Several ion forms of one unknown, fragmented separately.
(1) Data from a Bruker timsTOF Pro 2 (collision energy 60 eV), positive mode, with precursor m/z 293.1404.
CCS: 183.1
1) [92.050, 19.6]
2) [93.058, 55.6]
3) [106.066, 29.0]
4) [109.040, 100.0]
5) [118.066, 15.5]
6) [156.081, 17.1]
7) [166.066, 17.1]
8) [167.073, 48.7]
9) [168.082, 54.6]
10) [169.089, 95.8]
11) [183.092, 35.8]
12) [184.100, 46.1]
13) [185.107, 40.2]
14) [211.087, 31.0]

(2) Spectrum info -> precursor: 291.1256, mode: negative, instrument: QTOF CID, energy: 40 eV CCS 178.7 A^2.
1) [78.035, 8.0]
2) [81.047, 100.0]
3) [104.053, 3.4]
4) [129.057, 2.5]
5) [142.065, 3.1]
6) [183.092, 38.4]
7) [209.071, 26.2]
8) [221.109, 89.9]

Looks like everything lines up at 292.1331 from 293.1404 as [M+H]+, 292.1329 from 291.1256 as [M-H]- neutral.
- What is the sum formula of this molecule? C17H16N4O
- For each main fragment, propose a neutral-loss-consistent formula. from the [M-H]- precursor, 209.071 C13H9N2O-, 183.092 C12H11N2-, 81.047 C4H5N2-, 78.035 C5H4N-
- Molecular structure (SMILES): Cc1c[nH]nc1C(=O)Nc1ccc(Cc2ccncc2)cc1
